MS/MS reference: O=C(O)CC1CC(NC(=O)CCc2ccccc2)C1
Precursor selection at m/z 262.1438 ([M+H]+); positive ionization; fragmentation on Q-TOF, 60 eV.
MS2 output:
65.0391(29) "C5H5+"
67.0550(57) "C5H7+"
69.0701(28) "C5H9+"
71.0498(118) "C4H7O+"
77.0395(477) "C6H5+"
79.0551(368) "C6H7+"
91.0550(1000) "C7H7+"
95.0499(27) "C6H7O+"
103.0548(330) "C8H7+"
105.0704(840) "C8H9+"
112.0764(608) "C6H10NO+"
